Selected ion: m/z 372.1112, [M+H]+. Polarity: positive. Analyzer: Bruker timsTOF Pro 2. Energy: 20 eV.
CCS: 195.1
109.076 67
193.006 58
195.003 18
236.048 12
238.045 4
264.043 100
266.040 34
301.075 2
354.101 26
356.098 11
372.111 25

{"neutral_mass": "371.1037", "formula": "C19H18ClN3O3", "fragments": "354.101 C19H17ClN3O2+, 264.043 C13H11ClNO3+, 236.048 C12H11ClNO2+, 193.006 C10H6ClO2+, 109.076 C6H9N2+", "groups": "amide; benzene ring; pyridine; aryl chloride", "smiles": "Cc1ccnc(NC(=O)CN(C)C(=O)C2=Cc3cc(Cl)ccc3OC2)c1", "name": "2-[1-(6-chloro-2H-chromen-3-yl)-N-methylformamido]-N-(4-methylpyridin-2-yl)acetamide"}
